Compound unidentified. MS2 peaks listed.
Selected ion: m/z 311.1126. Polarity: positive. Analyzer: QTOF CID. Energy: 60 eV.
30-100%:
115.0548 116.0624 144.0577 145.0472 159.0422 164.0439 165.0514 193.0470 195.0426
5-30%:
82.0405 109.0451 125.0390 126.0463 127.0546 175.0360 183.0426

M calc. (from [M+H]+): 311.1126 - 1.0073 = 310.1053 Da
Of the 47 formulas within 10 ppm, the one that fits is C14H13F3N4O (+3.8 ppm, RDBE 9).
Identify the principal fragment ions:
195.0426 C11H6F3+, loss of C3H8N4O
193.0470 C11H7F2O+, loss of C3H7FN4
183.0426 C10H6F3+, loss of C4H8N4O
165.0514 C10H7F2+, loss of C4H7FN4O
159.0422 C8H6F3+, loss of C6H8N4O
127.0546 C10H7+, loss of C4H7F3N4O
125.0390 C10H5+, loss of C4H9F3N4O
115.0548 C9H7+, loss of C5H7F3N4O
109.0451 C7H6F+, loss of C7H8F2N4O
Compound: O=C(NCc1nnc[nH]1)C1CC1c1cccc(C(F)(F)F)c1; Formula: C14H13F3N4O
